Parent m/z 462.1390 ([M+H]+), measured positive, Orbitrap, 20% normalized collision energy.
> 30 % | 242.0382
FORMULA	C24H20FN5O2S
SMILES	c1cccc2c1ccc1nnc(SCC(=O)N3CCC(c4noc5ccc(F)cc45)CC3)n12
